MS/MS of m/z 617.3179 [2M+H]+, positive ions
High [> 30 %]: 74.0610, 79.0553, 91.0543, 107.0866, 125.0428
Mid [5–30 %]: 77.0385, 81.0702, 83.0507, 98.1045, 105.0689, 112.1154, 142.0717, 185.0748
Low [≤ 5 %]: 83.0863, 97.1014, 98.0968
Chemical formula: C16H24N2O2S
Write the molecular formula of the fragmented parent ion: C32H49N4O4S2+
Formula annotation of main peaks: 125.0428 C7H9S+, 107.0866 C8H11+, 91.0543 C7H7+, 79.0553 C6H7+, 74.0610 C3H8NO+
Give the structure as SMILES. O=C(NCC(C)c1ccsc1)NC1CCOC(C2CC2)C1
Instrument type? Bruker timsTOF Pro 2
CE: 60 eV
Collision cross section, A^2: 254.1
